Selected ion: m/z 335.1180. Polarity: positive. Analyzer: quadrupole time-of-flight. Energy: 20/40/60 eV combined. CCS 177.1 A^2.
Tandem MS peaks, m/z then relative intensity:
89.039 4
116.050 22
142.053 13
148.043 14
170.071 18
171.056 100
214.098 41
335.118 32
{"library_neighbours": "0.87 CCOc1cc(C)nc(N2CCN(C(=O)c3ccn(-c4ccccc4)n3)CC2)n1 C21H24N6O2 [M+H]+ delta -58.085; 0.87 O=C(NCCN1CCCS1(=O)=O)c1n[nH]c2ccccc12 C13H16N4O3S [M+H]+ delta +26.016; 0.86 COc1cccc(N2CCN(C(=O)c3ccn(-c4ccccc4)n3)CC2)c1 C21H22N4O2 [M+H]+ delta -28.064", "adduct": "[M+H]+", "candidate_formulas": "C15H18N4O3S (+2.3 ppm), C14H20ClFN2O4 (+3.5 ppm), C9H19N8O2PS (+5.4 ppm), C15H15FN4O4 (+9.0 ppm); 79 CHNOPSFCl formulas within 10 ppm", "formula": "C15H18N4O3S", "smiles": "O=C(NCCN1CCCS1(=O)=O)c1ccn(-c2ccccc2)n1"}
